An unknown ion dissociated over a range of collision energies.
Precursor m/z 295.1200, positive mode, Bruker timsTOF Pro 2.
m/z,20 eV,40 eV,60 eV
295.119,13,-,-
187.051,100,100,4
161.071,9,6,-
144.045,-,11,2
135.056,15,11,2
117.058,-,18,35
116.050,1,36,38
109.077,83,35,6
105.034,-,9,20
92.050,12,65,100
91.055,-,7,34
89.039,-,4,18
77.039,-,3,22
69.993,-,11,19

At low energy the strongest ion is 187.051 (C10H7N2O2+), but at high energy 92.050 (C6H6N+) outgrows it.
1. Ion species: [M+H]+
2. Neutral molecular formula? C16H14N4O2
3. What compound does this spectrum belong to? 3-(5-phenyl-1,2-oxazol-3-yl)-1-[(pyridin-2-yl)methyl]urea
4. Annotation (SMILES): O=C(NCc1ccccn1)Nc1cc(-c2ccccc2)on1
